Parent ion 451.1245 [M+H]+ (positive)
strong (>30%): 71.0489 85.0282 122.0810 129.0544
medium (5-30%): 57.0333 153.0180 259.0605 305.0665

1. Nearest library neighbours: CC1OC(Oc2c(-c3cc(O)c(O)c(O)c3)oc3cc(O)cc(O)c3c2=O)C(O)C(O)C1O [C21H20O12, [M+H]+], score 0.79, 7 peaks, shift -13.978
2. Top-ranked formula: C21H22O11
3. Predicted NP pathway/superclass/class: Shikimates and Phenylpropanoids; Flavonoids
4. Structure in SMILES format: CC1OC(OC2C(=O)c3c(O)cc(O)cc3OC2c2ccc(O)c(O)c2)C(O)C(O)C1O
5. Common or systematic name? Astilbin
6. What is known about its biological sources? Smilax glabra, Vitis vinifera, Hypericum perforatum and others
7. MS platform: Orbitrap ID-X
8. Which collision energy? 20% (normalized)
